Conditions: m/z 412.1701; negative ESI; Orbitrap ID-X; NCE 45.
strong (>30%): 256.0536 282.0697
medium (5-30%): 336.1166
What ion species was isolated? [M-H]-. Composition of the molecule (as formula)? C22H27N3O3S. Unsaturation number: 11. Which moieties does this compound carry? methoxy, benzene ring, pyridine, thiazole. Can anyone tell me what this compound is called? CD38 inhibitor 1. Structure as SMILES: C(COC)OC1CCC(Nc2cc(=O)n(C)c3ccc(-c4cncs4)cc23)CC1.
